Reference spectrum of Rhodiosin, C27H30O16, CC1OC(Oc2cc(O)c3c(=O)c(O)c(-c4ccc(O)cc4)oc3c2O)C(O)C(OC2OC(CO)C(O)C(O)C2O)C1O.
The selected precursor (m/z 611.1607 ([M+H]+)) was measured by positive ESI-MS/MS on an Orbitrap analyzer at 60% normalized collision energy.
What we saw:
m/z 85.0282, intensità 0.04 C4H5O2+
m/z 121.0282, intensità 0.03 C7H5O2+
m/z 169.0132, intensità 0.06 C7H5O5+
m/z 303.0500, intensità 1.00 C15H11O7+
